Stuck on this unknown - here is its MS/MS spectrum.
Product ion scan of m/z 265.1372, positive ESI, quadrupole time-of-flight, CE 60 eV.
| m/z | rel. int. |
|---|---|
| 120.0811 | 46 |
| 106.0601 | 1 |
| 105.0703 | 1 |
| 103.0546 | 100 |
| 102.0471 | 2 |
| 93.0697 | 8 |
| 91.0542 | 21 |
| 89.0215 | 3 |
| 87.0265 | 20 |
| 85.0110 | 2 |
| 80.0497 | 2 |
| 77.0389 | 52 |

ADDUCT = [M+H]+
FORMULA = C14H20N2OS
NAME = (2S)-2-amino-N-methyl-3-phenyl-N-(thiolan-3-yl)propanamide
SMILES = CN(C(=O)C(N)Cc1ccccc1)C1CCSC1
